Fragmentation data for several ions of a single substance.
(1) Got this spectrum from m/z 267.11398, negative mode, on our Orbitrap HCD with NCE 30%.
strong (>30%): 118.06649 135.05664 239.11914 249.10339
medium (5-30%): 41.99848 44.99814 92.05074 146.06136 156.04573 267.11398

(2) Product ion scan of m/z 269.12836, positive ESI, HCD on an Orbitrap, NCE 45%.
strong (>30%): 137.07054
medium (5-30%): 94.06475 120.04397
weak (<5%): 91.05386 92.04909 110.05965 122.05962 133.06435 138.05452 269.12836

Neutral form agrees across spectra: 268.1213 from 267.11398 as [M-H]-, 268.1211 from 269.12836 as [M+H]+.
Question: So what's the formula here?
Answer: C16H16N2O2
Question: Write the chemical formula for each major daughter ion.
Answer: from the [M+H]+ precursor, 137.07054 C7H9N2O+; 122.05962 C7H8NO+; 120.04397 C7H6NO+; 94.06475 C6H8N+; 91.05386 C7H7+
Question: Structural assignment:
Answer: Cc1ccc(C(=O)NC2c3ccccc3CC2O)cn1
